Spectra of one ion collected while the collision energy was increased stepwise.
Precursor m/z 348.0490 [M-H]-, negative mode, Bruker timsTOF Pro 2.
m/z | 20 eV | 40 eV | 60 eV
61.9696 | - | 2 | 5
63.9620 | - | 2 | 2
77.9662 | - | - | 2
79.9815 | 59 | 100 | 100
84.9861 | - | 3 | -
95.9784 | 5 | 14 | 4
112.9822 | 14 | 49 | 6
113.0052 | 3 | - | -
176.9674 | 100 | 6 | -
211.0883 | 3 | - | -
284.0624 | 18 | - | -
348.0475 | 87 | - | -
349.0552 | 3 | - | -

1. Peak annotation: 95.9784 C3N2S-; 79.9815 H2NO2S-
2. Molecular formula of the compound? C15H15N3O3S2
3. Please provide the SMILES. COc1ccc2ccccc2c1CNc1ncc(S(N)(=O)=O)s1
